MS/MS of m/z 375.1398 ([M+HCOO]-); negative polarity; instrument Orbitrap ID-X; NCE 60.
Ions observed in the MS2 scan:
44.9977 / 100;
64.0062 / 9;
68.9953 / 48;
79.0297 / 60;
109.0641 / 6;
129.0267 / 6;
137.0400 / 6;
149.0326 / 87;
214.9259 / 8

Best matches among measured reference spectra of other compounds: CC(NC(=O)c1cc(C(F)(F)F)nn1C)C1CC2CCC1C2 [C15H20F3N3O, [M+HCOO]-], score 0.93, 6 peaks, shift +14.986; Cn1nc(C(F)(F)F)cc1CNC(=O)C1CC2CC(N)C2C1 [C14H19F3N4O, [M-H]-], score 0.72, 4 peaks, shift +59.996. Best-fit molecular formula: C13H17F3N6O. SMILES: N(Cc1cc(C(F)(F)F)nn1C)C(=O)Nc1cn(C)nc1CC.
